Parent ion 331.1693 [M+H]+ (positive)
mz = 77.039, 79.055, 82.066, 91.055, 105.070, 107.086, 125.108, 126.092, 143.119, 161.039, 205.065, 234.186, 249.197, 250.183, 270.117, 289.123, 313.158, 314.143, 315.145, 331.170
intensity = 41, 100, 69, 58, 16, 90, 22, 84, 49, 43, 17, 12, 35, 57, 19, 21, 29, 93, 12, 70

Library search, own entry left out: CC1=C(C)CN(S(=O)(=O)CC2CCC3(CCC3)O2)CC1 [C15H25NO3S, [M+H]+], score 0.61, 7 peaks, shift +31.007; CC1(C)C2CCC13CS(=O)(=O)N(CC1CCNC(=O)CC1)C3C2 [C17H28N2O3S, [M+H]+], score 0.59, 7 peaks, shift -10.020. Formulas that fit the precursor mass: C15H26N2O4S (+2.1 ppm), C19H18N6 (+8.3 ppm), C10H24F2N6O2S (-8.9 ppm); 46 CHNOPSFCl formulas within 10 ppm. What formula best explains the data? C15H26N2O4S. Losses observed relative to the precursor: H3N (ammonia) to 314.143. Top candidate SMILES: NC(=O)CC1CCN(S(=O)(=O)CC2CCC(C3CC3)O2)CC1. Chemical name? 2-{1-[(5-cyclopropyloxolan-2-yl)methanesulfonyl]piperidin-4-yl}acetamide. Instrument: Bruker timsTOF Pro 2. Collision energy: 20/40/60 eV combined. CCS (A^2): 171.1.
